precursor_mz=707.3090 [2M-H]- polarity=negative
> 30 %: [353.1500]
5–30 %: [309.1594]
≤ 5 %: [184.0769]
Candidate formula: C20H22N2O4. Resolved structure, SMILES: COc1ccc(-c2cncc(C(=O)N3CCC(C(=O)O)CC3C)c2)cc1. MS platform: Bruker timsTOF Pro 2. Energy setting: 40 eV. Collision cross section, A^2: 258.6.
